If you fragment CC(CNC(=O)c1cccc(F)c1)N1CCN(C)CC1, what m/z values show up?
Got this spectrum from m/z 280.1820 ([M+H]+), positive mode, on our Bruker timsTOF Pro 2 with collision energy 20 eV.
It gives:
{"ms2": {"280.182": 74,"180.083": 100,"123.024": 12,"101.108": 15}}
